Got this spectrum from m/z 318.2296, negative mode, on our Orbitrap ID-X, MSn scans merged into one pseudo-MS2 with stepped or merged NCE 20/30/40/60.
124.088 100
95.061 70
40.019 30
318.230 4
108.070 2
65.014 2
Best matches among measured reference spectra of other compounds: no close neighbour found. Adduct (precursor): [M-H]-. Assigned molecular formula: C17H29N5O. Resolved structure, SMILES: CCc1cc(CNC(=O)NC2CCN(C3CCCC3)CC2)[nH]n1.
